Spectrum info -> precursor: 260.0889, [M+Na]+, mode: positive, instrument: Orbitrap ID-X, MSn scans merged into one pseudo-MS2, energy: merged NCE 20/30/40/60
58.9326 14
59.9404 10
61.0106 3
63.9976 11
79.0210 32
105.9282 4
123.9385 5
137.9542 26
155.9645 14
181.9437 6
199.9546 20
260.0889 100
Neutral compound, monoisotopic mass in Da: 237.1001
Formula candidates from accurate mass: C10H17F2NOS (-0.9 ppm), C12H15NO4 (-1.8 ppm), C6H16N5O3P (+2.5 ppm), C13H16FNS (+3.9 ppm); 5 CHNOPSFCl formulas within 5 ppm
Predicted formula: C12H15NO4
